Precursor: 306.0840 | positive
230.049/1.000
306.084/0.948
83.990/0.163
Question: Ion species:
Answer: [M+H]+
Question: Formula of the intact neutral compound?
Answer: C13H15N5S2
Question: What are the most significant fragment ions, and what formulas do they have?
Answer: 230.049 C10H8N5S+
Question: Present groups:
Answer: thioether; pyridine
Question: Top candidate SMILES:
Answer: CCCSCc1nnc2sc(-c3ccc(C)nc3)nn12
Question: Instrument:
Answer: Orbitrap ID-X
Question: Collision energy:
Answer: 20% (normalized)
